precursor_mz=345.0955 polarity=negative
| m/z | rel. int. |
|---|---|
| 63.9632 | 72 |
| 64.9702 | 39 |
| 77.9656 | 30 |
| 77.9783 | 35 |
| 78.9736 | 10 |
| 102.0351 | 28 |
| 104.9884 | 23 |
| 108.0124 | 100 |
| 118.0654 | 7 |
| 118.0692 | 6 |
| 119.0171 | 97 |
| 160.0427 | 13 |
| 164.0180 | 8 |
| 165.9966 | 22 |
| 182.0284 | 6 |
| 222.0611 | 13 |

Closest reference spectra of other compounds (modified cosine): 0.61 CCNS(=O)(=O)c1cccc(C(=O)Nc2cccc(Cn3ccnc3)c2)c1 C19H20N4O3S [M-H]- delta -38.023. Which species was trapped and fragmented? [M-H]-. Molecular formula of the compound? C14H22N2O4S2. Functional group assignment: sulfonamide; benzene ring. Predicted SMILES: CC(NS(=O)(=O)CC1CC1)c1cccc(S(=O)(=O)N(C)C)c1. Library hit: 3-[1-(cyclopropylmethanesulfonamido)ethyl]-N,N-dimethylbenzene-1-sulfonamide. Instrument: Bruker timsTOF Pro 2. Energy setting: 60 eV. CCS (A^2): 177.7.
